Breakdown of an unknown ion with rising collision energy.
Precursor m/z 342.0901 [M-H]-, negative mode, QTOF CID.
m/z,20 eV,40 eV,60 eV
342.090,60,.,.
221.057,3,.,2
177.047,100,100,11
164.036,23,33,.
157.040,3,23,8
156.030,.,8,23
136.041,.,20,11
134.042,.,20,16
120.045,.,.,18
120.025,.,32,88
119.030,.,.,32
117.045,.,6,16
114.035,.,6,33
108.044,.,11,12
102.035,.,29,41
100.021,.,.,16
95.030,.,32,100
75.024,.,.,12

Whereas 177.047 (C9H6FN2O-) is the most intense fragment under gentle conditions, 95.030 (C6H4F-) prevails under harsh ones.
What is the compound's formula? C17H14FN3O4. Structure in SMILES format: CC(NC(=O)c1ccoc1)C(=O)Nc1cc(-c2ccccc2F)no1.
